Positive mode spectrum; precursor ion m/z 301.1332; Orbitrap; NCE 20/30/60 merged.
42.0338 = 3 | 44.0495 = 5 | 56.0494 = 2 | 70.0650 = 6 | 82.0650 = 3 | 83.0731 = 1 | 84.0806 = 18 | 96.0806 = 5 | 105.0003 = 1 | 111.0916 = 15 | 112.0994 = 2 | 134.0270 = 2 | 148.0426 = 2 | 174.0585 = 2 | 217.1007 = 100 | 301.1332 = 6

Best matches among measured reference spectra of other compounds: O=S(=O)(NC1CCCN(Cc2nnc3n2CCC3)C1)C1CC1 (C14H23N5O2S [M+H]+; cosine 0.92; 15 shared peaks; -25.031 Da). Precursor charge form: [M+H]+. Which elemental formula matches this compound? C12H20N4O3S. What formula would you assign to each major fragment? 217.1007 C9H17N2O2S+, 111.0916 C6H11N2+, 84.0806 C5H10N+. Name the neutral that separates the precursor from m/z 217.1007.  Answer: C3H4N2O. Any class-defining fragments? 84.0806 = tetrahydropyridinium (piperidine type). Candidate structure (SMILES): Cc1nnc(CN2CCCC(NS(=O)(=O)C3CC3)C2)o1.
